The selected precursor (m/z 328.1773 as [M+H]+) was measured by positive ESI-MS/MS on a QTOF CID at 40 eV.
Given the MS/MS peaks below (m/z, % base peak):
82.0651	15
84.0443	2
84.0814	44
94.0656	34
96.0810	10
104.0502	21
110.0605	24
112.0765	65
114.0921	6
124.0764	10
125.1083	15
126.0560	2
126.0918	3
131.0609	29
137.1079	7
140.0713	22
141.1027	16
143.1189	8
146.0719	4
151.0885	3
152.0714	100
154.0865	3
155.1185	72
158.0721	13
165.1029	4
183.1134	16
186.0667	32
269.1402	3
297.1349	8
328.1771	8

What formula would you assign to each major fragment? 155.1185 C8H15N2O+; 152.0714 C8H10NO2+; 112.0765 C6H10NO+
Interpret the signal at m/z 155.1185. C8H15N2O+
Signature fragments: 84.0814 = tetrahydropyridinium (piperidine type)
Molecular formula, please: C17H21N5O2
Unsaturation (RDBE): 10
Identify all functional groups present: amide, benzene ring, piperidine
What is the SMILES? CNC(=O)C1CCCN(C(=O)Cn2cnc(-c3ccccc3)n2)C1
